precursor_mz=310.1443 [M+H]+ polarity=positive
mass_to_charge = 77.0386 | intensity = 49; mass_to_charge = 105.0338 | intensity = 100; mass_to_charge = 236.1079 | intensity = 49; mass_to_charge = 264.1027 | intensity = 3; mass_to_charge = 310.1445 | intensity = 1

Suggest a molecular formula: C19H19NO3. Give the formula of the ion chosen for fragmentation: C19H20NO3+. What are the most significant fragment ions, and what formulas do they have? 236.1079 C16H14NO+, 105.0338 C7H5O+, 77.0386 C6H5+. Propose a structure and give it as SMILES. CCOC(=O)C1(NC(=O)c2ccccc2)Cc2ccccc2C1. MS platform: Bruker timsTOF Pro 2. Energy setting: 20/40/60 eV combined. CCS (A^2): 170.0.
